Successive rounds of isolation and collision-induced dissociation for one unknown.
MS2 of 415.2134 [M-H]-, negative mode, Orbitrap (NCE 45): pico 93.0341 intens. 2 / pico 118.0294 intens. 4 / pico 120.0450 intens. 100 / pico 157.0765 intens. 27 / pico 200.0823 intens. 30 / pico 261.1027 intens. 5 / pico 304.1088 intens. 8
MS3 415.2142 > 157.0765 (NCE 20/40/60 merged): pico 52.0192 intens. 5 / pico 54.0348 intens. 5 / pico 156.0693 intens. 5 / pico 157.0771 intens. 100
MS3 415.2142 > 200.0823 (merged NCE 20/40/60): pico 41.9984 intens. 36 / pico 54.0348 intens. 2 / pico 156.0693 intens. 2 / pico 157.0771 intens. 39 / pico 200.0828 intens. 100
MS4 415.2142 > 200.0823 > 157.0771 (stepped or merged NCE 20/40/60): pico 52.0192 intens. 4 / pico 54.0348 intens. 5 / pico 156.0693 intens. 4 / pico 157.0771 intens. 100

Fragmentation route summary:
C25H27N4O2- -(C15H18N2O2)-> C10H9N2-
C25H27N4O2- -(C14H17NO)-> C11H10N3O- -(CHNO)-> C10H9N2-
FORMULA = C25H28N4O2
SMILES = Cc1[nH]c(-c2ccccc2)nc1C(=O)NC1CC2(CCN(C)CC2)Oc2ccccc21
